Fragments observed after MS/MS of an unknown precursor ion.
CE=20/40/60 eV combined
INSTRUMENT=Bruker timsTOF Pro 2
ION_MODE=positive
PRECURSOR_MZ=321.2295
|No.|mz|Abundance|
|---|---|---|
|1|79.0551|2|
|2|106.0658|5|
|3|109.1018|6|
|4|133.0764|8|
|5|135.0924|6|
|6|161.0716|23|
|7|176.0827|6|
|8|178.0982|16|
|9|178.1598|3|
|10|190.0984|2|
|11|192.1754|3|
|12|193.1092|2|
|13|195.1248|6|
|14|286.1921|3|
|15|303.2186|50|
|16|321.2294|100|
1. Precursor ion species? [M+H]+
2. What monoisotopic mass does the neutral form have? 320.2212
3. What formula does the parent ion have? C17H29N4O2+
4. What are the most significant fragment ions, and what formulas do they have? 303.2186 C17H27N4O+; 178.0982 C9H12N3O+; 161.0716 C9H9N2O+
5. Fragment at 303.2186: C17H27N4O+
6. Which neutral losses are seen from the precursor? H2O (water) to 303.2186
7. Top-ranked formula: C17H28N4O2
8. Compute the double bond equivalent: 6
9. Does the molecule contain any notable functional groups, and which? amide, alcohol, tertiary amine, piperidine, pyrazole
10. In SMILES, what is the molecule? CC1CCC(O)(CN2CCCCC2c2[nH]ncc2C(N)=O)CC1
11. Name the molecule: 5-{1-[(1-hydroxy-4-methylcyclohexyl)methyl]piperidin-2-yl}-1H-pyrazole-4-carboxamide
